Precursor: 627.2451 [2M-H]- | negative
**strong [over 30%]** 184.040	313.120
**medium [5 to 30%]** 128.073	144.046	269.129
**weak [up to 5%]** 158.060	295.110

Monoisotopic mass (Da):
314.1267
Neutral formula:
C17H18N2O4
Deduced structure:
O=C(O)C1CCCCN1C(=O)Cn1ccc(=O)c2ccccc21
MS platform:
Bruker timsTOF Pro 2
CE:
stepped 20/40/60 eV
Collision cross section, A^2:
247.8
